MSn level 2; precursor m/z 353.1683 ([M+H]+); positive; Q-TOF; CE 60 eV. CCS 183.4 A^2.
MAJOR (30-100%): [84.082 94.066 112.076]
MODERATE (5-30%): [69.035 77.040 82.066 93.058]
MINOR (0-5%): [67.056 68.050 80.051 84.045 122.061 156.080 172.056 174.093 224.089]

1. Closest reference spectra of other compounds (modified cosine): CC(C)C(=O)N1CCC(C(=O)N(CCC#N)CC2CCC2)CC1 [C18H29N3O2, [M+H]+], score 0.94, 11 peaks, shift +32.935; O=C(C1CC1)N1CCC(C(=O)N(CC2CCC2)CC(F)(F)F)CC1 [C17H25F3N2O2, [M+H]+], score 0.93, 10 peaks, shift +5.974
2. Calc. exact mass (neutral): 352.1598
3. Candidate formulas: C10H21FN8O5 (-2.5 ppm), C18H22F2N2O3 (+3.3 ppm), C11H25FN8S2 (-4.9 ppm); 56 CHNOPSFCl formulas within 10 ppm
4. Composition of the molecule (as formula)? C18H22F2N2O3
5. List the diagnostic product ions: 84.082 = tetrahydropyridinium (piperidine type)
6. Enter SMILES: Cc1ccc(NC(=O)C2CCN(C(=O)C3CC3)CC2)cc1OC(F)F
